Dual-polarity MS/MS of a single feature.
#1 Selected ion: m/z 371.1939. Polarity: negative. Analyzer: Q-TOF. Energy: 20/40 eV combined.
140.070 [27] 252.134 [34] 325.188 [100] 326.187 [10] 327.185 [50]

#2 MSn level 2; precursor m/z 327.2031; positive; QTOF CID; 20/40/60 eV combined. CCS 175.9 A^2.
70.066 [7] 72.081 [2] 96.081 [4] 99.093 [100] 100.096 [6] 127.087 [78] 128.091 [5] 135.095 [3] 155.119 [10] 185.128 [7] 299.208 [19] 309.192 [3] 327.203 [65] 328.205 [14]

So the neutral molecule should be 326.1957 from 371.1939 as [M+HCOO]-; 326.1958 from 327.2031 as [M+H]+.
MolecularFormula:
C15H26N4O4
Major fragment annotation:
from the [M+H]+ precursor, 299.208 C14H27N4O3+; 155.119 C8H15N2O+; 127.087 C6H11N2O+; 99.093 C5H11N2+; 70.066 C4H8N+
What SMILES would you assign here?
CNC(=O)CC1(O)CCCN(C(=O)CN2CCN(C)C(=O)C2)C1
